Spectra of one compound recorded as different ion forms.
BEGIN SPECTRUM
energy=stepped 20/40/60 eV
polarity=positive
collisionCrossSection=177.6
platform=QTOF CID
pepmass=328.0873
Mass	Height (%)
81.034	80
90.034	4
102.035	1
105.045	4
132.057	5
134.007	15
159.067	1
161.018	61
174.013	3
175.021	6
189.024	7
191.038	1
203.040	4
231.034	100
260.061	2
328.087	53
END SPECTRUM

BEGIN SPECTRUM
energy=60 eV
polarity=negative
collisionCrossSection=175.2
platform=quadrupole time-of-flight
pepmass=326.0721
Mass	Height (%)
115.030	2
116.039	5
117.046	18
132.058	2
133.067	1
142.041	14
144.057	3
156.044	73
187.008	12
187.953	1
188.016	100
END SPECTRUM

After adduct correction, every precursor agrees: 327.0800 from 328.0873 as [M+H]+; 327.0794 from 326.0721 as [M-H]-.
{"formula": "C15H13N5O2S", "fragments": "from the [M+H]+ precursor, 231.034 C10H7N4OS+; 203.040 C9H7N4S+; 189.024 C8H5N4S+; 90.034 C6H4N+; 81.034 C5H5O+", "smiles": "O=C(CSc1nnc2[nH]c3ccccc3n12)NCc1ccco1"}
